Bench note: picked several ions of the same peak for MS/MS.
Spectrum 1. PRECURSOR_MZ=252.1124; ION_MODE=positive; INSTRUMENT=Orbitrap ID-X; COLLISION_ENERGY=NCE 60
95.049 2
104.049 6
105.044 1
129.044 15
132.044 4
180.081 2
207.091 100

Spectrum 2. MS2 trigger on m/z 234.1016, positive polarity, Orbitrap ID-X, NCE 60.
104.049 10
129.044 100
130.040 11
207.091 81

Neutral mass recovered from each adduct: 251.1051 from 252.1124 as [M+H]+, 251.1049 from 234.1016 as [M+H-H2O]+.
Anyone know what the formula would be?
C15H13N3O
What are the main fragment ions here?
from the [M+H-H2O]+ precursor, 207.091 C14H11N2+; 129.044 C8H5N2+; 104.049 C7H6N+
Output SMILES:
NC1N=C(c2ccccc2)c2ccccc2NC1=O
